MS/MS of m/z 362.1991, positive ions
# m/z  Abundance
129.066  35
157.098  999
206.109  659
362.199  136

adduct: [M+H]+
candidate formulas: C18H24FN5O2 (+1.2 ppm), C13H24F5N5O (+4.8 ppm), C16H23F4N5 (+7.9 ppm), C15H25F6N3 (-9.5 ppm); 41 CHNOPSFCl formulas within 10 ppm
formula: C18H24FN5O2
smiles: N1CCCOC(CNC(=O)N2CCN(c3cccc(F)c3C#N)CC2)C1
instrument: Bruker timsTOF Pro 2
collision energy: 20 eV
ccs: 179.3
